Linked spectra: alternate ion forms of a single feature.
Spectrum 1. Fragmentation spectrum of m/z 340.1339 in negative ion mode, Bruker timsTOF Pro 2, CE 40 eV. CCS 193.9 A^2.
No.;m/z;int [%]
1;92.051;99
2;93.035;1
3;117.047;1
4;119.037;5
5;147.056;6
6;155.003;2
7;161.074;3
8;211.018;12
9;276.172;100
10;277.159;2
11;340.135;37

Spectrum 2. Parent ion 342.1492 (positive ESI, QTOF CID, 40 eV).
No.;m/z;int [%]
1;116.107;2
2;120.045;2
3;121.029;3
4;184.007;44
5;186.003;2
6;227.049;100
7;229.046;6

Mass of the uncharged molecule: 341.1412 from 340.1339 as [M-H]-, 341.1419 from 342.1492 as [M+H]+.
formula: C15H23N3O4S
fragments: from the [M-H]- precursor, 211.018 C8H7N2O3S-, 119.037 C7H5NO-, 92.051 C6H6N-
smiles: CC1(C)COCCN1CCNC(=O)c1ccc(S(N)(=O)=O)cc1
